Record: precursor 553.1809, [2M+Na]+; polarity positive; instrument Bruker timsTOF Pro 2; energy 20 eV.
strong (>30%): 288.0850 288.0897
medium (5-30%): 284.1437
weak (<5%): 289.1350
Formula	C13H15NO5
